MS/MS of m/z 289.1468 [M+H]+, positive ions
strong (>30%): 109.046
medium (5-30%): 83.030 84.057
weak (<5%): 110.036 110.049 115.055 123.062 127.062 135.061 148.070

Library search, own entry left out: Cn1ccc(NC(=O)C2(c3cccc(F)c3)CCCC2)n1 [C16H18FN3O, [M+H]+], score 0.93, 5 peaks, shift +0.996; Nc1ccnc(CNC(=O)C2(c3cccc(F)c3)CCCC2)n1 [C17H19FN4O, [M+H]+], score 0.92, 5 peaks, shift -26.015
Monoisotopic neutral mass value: 288.1386
Candidate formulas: C12H18F2N4O2 (-0.9 ppm), C15H17FN4O (+3.1 ppm), C14H22ClFN2O (-3.3 ppm), C10H23F2N2O3P (-6.6 ppm); 22 CHNOPSFCl formulas within 10 ppm
Assigned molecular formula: C15H17FN4O
Diagnostic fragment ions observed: 109.046 = fluorobenzyl
Propose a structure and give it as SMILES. Cn1ncnc1C(=O)NCC1(c2cccc(F)c2)CCC1
What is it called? N-{[1-(3-fluorophenyl)cyclobutyl]methyl}-1-methyl-1H-1,2,4-triazole-5-carboxamide
MS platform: Bruker timsTOF Pro 2
CE: 40 eV
Collision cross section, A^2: 164.2
